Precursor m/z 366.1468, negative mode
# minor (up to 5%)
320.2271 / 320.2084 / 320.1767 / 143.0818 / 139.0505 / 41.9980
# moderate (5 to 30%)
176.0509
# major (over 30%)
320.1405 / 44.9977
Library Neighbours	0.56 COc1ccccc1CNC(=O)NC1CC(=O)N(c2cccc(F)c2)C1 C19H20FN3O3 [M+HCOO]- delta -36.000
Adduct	[M+HCOO]-
Candidate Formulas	C14H22F3N3S (-0.2 ppm), C16H20FN3O3 (-0.8 ppm), C12H24F4NO2P (+1.6 ppm), C17H24NO3P (-2.4 ppm), C11H23F4N3OS (-3.7 ppm); 19 CHNOPSFCl formulas within 5 ppm
Formula	C16H20FN3O3
Fragments	320.1405 C16H19FN3O3-
Neutral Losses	CH2O2 (formic acid from the adduct) to 320.1405
Rdbe	8
Smiles	C1CN(C(=O)NC2CC(=O)N(c3cccc(F)c3)C2)CCC1O
Instrument	Orbitrap ID-X
Collision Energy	20% (normalized)
